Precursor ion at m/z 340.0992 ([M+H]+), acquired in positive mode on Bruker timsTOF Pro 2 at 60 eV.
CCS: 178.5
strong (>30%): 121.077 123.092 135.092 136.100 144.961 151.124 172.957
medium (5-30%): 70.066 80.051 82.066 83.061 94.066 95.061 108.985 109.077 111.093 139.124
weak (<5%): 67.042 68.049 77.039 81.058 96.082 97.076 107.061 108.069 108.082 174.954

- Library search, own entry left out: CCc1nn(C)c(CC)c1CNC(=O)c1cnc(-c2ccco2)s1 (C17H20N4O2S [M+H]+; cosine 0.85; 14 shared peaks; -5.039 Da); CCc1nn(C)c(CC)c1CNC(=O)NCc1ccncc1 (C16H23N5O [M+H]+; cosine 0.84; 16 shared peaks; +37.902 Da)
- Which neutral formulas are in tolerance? C11H21N3O5S2 (-1.0 ppm), C19H17NO3S (-2.9 ppm), C16H19Cl2N3O (+4.1 ppm); 78 CHNOPSFCl formulas within 10 ppm
- Which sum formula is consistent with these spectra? C16H19Cl2N3O
- Parent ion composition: C16H20Cl2N3O+
- Fragment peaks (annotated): 172.957 C7H3Cl2O+, 151.124 C9H15N2+, 144.961 C6H3Cl2+, 135.092 C8H11N2+, 123.092 C7H11N2+
- Connectivity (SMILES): CCc1nn(C)c(CC)c1CNC(=O)c1c(Cl)cccc1Cl
